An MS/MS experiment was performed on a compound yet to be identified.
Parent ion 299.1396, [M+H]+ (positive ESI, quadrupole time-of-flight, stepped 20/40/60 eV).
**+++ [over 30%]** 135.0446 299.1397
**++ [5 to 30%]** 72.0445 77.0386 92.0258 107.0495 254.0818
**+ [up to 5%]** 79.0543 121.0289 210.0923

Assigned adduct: [M+H]+. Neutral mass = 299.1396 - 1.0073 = 298.1323 Da.
We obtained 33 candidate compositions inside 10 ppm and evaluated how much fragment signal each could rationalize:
C17H18N2O3 +1.9 ppm, 100%
C12H19ClN6O +4.8 ppm, 100%
C11H19N6O2P +5.4 ppm, 100%
Coverage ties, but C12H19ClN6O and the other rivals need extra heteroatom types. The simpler C17H18N2O3 is right (+1.9 ppm; RDBE 10).
Product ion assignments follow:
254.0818 C15H12NO3+, loss of dimethylamine or ethylamine (C2H7N)
135.0446 C8H7O2+, loss of C9H12N2O; methylenedioxybenzyl or methoxybenzoyl
107.0495 C7H7O+, loss of C10H12N2O2
77.0386 C6H5+, loss of C11H14N2O3; phenyl
72.0445 C3H6NO+, loss of C14H13NO2
Each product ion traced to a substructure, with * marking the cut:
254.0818 *C(=O)c1ccc(NC(=O)c2ccc(OC)cc2)cc1
135.0446 *C(=O)c1ccc(OC)cc1
107.0495 *c1ccc(OC)cc1
72.0445 *C(=O)N(C)C
Answer: C17H18N2O3, COc1ccc(C(=O)Nc2ccc(C(=O)N(C)C)cc2)cc1
A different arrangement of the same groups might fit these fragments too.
